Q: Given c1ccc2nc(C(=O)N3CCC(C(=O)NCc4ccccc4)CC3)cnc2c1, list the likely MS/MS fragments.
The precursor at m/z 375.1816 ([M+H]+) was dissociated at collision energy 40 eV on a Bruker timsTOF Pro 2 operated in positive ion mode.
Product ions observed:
<Mz>91.0547 129.0455 131.0611 147.0564 157.0405 186.0672 240.1142 268.1087</Mz>
<ab>42 100 5 5 25 19 40 4</ab>
<annotation>"C7H7+" "C8H5N2+" "C8H7N2+" "C8H7N2O+" "C9H5N2O+" "C10H8N3O+" "C14H14N3O+" "C15H14N3O2+"</annotation>
Ion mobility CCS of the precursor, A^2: 183.8
